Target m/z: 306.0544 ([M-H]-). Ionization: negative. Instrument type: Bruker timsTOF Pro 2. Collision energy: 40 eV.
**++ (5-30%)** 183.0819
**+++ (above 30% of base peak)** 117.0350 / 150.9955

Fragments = 150.9955 C8H4ClO-; 117.0350 C8H5O-
Formula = C15H14ClNO4
Groups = carboxylic acid, amide, benzene ring, furan, aryl chloride
Smiles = CC(NC(=O)c1oc2ccccc2c1Cl)(C(=O)O)C1CC1
